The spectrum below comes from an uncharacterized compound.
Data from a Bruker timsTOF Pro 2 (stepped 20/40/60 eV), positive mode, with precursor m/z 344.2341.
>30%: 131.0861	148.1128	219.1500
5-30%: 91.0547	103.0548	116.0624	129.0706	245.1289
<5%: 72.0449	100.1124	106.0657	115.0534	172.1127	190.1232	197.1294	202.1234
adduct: [M+H]+
neutral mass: 343.2260
precursor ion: C20H30N3O2+
fragments: 219.1500 C13H19N2O+, 148.1128 C10H14N+, 131.0861 C10H11+
formula: C20H29N3O2
rdbe: 8
groups: amide; urea; benzene ring
smiles: O=C(CCNC(=O)NC1CCCCC1)NCC1(c2ccccc2)CC1
name: 3-[(cyclohexylcarbamoyl)amino]-N-[(1-phenylcyclopropyl)methyl]propanamide
